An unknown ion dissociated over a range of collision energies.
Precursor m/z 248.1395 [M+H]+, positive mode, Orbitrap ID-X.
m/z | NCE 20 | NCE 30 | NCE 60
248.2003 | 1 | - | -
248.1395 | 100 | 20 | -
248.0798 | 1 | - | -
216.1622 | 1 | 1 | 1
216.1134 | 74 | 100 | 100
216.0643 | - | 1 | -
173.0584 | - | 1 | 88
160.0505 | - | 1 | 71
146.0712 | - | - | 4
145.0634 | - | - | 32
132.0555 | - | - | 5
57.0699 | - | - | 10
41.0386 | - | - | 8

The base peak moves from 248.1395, C13H18N3O2+, at the lowest energy to 216.1134, C12H14N3O+, at the highest.
{"fragments": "216.1134 C12H14N3O+, 173.0584 C9H7N3O+, 160.0505 C8H6N3O+, 145.0634 C8H7N3+, 57.0699 C4H9+", "formula": "C13H17N3O2", "class": "Organoheterocyclic compounds > Benzimidazoles > 2-benzimidazolylcarbamic acid esters", "name": "Parbendazole", "smiles": "CCCCc1ccc2nc(NC(=O)OC)[nH]c2c1"}
